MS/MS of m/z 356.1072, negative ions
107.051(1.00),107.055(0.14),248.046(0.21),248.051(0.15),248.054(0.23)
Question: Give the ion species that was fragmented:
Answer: [M-H]-
Question: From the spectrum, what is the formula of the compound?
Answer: C18H19N3O3S
Question: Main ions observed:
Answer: 248.051 C11H10N3O2S-; 107.051 C7H7O-
Question: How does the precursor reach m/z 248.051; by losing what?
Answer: C7H8O
Question: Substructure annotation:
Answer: amide; benzene ring; thiophene
Question: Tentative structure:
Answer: Cc1ccccc1OCCNC(=O)CCc1nnc(-c2ccsc2)o1
Question: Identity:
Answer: N-[2-(2-methylphenoxy)ethyl]-3-[5-(thiophen-3-yl)-1,3,4-oxadiazol-2-yl]propanamide
Question: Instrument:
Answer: Bruker timsTOF Pro 2
Question: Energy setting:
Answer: 20 eV
Question: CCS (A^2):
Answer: 188.4
